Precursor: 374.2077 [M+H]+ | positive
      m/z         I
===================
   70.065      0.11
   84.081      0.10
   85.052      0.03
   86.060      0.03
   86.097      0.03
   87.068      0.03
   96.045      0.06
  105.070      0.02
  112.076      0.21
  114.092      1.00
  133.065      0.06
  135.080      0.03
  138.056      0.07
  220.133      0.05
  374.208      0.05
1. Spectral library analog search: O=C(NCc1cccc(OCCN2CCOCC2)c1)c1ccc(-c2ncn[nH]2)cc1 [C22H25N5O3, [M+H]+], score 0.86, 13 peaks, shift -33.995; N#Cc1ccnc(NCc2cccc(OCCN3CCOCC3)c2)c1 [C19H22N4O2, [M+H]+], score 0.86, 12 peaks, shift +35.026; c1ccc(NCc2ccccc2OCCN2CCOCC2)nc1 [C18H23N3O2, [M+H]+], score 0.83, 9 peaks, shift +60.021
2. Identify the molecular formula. C20H27N3O4
3. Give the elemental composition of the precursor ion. C20H28N3O4+
4. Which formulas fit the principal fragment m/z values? 138.056 C7H8NO2+; 114.092 C6H12NO+; 112.076 C6H10NO+; 84.081 C5H10N+; 70.065 C4H8N+
5. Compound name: 3-ethyl-5-methyl-N-({3-[2-(morpholin-4-yl)ethoxy]phenyl}methyl)-1,2-oxazole-4-carboxamide
6. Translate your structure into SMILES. C1CN(CCOc2cccc(CNC(=O)c3c(CC)noc3C)c2)CCO1
7. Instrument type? Bruker timsTOF Pro 2
8. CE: 40 eV
9. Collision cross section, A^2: 184.0
